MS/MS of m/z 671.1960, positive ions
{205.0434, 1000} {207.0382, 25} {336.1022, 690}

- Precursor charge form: [2M+H]+
- Candidate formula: C15H17N3O4S
- Which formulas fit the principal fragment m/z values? 205.0434 C10H9N2OS+
- How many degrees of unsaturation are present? 9
- What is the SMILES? Cc1cc(C(=O)N2CCOCC2C(=O)O)c(C)n1-c1nccs1
- Which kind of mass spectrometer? Bruker timsTOF Pro 2
- Energy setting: 20/40/60 eV combined
- Collision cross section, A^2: 240.5
